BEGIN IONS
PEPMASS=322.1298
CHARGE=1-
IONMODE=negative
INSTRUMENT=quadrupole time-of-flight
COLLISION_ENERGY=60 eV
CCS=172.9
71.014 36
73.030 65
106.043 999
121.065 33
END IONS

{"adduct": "[M-H]-", "formula": "C16H21NO6", "smiles": "COc1cccc(COC(C)C(=O)N2CCOCC2C(=O)O)c1"}
